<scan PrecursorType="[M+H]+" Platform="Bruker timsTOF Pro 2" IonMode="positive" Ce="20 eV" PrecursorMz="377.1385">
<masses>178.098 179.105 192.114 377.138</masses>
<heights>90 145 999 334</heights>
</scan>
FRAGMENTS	192.114 C10H14N3O+, 178.098 C9H12N3O+
FORMULA	C18H21ClN4O3
RDBE	10
SMILES	CCn1nc2c(cc1=O)CN(CC(=O)Nc1cc(Cl)ccc1OC)CC2
